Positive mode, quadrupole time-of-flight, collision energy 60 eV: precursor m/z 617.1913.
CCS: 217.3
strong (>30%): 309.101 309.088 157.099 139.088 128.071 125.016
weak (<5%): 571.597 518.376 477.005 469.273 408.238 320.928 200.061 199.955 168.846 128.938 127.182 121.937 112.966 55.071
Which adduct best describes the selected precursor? [2M+H]+
Monoisotopic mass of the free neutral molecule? 308.0928
Neutral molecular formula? C15H17ClN2O3
Which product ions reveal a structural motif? 125.016 = chlorobenzyl
Enter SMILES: N1C(=O)COC2CCN(C(=O)Cc3ccccc3Cl)CC12
